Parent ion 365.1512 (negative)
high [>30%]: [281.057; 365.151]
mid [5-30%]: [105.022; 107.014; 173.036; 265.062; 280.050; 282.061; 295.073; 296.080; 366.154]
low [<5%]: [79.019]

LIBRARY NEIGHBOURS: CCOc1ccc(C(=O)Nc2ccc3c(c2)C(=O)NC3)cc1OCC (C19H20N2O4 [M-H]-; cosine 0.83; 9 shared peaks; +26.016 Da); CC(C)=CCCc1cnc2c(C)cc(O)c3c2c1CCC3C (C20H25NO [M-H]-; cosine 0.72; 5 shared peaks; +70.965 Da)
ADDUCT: [M-H]-
CANDIDATE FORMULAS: C21H22N2O4 (+1.4 ppm), C13H27Cl2F3N4 (+5.4 ppm), C14H19FN8O3 (+5.6 ppm); 82 CHNOPSFCl formulas within 10 ppm
FORMULA: C21H22N2O4
FRAGMENTS: 296.080 C16H12N2O4-, 295.073 C16H11N2O4-, 281.057 C15H9N2O4-, 280.050 C15H8N2O4-, 265.062 C15H9N2O3-, 173.036 C9H5N2O2-
SMILES: COc1cc(C(=O)Nc2ccc3c(c2)C(=O)NC3)ccc1OC1CCCC1
INSTRUMENT: Bruker timsTOF Pro 2
COLLISION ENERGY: stepped 20/40/60 eV
CCS: 202.4
